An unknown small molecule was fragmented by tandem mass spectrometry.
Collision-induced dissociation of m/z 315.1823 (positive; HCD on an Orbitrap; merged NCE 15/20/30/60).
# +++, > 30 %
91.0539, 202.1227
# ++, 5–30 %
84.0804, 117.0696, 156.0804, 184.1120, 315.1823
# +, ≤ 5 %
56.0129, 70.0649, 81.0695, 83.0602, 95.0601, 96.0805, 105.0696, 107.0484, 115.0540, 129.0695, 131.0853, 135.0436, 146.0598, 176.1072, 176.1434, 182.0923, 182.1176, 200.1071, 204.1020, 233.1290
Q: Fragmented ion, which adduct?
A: [M+H]+
Q: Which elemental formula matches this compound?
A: C17H22N4O2
Q: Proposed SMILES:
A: Cc1noc(CNC(=O)N2CCCCC2Cc2ccccc2)n1
